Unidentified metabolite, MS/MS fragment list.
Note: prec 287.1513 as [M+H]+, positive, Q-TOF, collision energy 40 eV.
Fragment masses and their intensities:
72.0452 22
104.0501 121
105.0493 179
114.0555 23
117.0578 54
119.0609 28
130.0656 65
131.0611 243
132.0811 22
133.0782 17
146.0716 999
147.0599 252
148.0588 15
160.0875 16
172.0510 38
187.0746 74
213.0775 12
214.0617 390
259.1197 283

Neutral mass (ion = [M+H]+): 287.1513 - 1.0073 = 286.1440 Da.
Mass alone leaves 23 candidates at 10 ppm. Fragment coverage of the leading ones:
C8H18N10S +1.3 ppm, 81%
C15H18N4O2 +3.7 ppm, 84%
C8H15FN10O +9.1 ppm, 84%
Fragment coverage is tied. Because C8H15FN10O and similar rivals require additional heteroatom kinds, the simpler C15H18N4O2 is chosen (+3.7 ppm; RDBE 9).
Main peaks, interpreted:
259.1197 C13H15N4O2+, loss of ethylene (C2H4)
214.0617 C11H8N3O2+, loss of C4H11N
172.0510 C9H6N3O+, loss of C6H13NO
146.0716 C8H8N3+, loss of C7H11NO2
130.0656 C9H8N+, loss of C6H11N3O2
117.0578 C8H7N+, loss of C7H12N3O2
104.0501 C7H6N+, loss of C8H13N3O2
Cleavage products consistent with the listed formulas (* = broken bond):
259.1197 *NC(=O)Cc1nc(C2(c3ccncc3)CCC2)no1
130.0656 *C1(c2ccncc2)CCC1
So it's CCNC(=O)Cc1nc(C2(c3ccncc3)CCC2)no1, which fits C15H18N4O2.
